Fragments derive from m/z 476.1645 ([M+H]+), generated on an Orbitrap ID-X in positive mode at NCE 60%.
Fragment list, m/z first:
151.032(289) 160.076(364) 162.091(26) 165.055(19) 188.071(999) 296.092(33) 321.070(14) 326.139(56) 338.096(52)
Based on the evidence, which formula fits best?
C26H25N3O4S
Present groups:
amide, ketone, methoxy, benzene ring, thiazole
Putative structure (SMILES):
COc1ccc(C2C(C(=O)Nc3nc4ccccc4s3)=C(C)NC3=C2C(=O)CCC3)c(OC)c1
Name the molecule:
N-(1,3-BENZOTHIAZOL-2-YL)-4-(2,4-DIMETHOXYPHENYL)-2-METHYL-5-OXO-1,4,5,6,7,8-HEXAHYDROQUINOLINE-3-CARBOXAMIDE
